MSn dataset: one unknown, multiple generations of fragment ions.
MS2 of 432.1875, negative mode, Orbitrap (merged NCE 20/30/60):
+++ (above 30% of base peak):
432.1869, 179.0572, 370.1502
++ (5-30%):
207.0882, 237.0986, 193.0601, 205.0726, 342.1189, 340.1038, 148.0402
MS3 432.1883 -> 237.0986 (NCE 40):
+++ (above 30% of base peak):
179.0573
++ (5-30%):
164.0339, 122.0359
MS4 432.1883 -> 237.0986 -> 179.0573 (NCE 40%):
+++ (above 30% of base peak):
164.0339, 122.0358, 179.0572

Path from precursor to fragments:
C20H26N5O6- -(C10H13NO3)-> C10H13N4O3- -(C3H6O)-> C7H7N4O2-
{"adduct": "[M-H]-", "formula": "C20H27N5O6", "smiles": "COCCn1c(NC(CO)c2ccc(OC)c(OC)c2)nc2c1c(=O)n(C)c(=O)n2C", "name": "Sdz mks 492"}
